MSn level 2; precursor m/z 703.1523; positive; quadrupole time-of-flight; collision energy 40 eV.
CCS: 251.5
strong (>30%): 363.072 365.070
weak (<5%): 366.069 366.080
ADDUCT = [2M+Na]+
NEUTRAL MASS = 340.0826
FORMULA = C15H17ClN2O5
